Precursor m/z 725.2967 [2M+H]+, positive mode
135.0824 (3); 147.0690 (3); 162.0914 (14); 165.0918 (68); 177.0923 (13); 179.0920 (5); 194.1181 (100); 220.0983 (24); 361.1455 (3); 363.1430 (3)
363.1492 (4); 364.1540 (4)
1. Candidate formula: C19H20F2N2O3
2. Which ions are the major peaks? 162.0914 C10H12NO+
3. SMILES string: COc1cc2c(cc1OC)CN(C(=O)NCc1cc(F)ccc1F)CC2
4. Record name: N-[(2,5-difluorophenyl)methyl]-6,7-dimethoxy-1,2,3,4-tetrahydroisoquinoline-2-carboxamide
5. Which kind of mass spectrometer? Bruker timsTOF Pro 2
6. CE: 60 eV
7. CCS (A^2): 253.8
